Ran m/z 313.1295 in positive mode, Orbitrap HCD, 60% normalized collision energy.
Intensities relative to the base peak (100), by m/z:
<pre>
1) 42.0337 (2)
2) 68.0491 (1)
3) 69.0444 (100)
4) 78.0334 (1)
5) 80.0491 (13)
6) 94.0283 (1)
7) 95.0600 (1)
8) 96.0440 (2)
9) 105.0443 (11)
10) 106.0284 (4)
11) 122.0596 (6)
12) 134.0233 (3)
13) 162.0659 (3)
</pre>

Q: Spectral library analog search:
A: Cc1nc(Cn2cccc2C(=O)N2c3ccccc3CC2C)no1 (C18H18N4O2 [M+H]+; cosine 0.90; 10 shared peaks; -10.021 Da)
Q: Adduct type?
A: [M+H]+
Q: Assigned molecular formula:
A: C16H16N4O3
Q: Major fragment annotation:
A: 122.0596 C7H8NO+, 106.0284 C6H4NO+, 105.0443 C6H5N2+, 80.0491 C5H6N+, 69.0444 C3H5N2+
Q: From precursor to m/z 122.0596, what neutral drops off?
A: C9H9N3O2
Q: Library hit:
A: N-(4-methoxyphenyl)-1-[(5-methyl-1,2,4-oxadiazol-3-yl)methyl]-1H-pyrrole-2-carboxamide
Q: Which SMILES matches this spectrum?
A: COc1ccc(NC(=O)c2cccn2Cc2noc(C)n2)cc1
